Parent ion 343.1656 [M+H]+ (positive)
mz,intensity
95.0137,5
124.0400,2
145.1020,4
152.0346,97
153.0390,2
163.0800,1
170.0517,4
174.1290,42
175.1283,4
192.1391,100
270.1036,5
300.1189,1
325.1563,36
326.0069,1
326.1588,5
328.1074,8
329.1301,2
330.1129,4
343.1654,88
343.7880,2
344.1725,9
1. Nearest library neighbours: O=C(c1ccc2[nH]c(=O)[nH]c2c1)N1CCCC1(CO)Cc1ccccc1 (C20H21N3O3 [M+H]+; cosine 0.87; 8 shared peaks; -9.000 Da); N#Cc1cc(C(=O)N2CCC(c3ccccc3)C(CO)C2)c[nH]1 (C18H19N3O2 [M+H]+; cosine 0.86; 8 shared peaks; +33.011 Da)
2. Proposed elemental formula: C19H22N2O4
3. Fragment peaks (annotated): 325.1563 C19H21N2O3+; 270.1036 C15H14N2O3+; 192.1391 C12H18NO+; 174.1290 C12H16N+; 152.0346 C7H6NO3+; 145.1020 C11H13+; 95.0137 C5H3O2+
4. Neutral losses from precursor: H2O (water) to 325.1563
5. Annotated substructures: amide; alcohol; methoxy; benzene ring; pyridine; piperidine
6. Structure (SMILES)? C1CN(C(=O)c2c[nH]c(=O)cc2OC)CC(CO)(c2ccccc2)C1
7. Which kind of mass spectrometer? Bruker timsTOF Pro 2
8. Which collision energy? 20 eV
9. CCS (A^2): 176.5
